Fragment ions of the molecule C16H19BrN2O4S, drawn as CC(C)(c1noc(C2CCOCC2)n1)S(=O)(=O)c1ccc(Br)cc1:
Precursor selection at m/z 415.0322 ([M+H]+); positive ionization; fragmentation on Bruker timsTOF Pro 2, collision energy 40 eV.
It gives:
-----
- productMz:67.0541; intensity:15; label:C5H7+
- productMz:83.0503; intensity:3; label:C5H7O+
- productMz:83.0603; intensity:7; label:C4H7N2+
- productMz:85.0651; intensity:48; label:C5H9O+
- productMz:113.0585; intensity:4
- productMz:128.0711; intensity:8
- productMz:150.0788; intensity:4; label:C8H10N2O+
- productMz:195.1135; intensity:100; label:C10H15N2O2+
- productMz:202.9115; intensity:3
- productMz:202.9168; intensity:9; label:C6H4BrOS+
- productMz:220.9243; intensity:3
- productMz:220.9287; intensity:2; label:C6H6BrO2S+
- productMz:222.9240; intensity:4
-----
CCS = 185.2
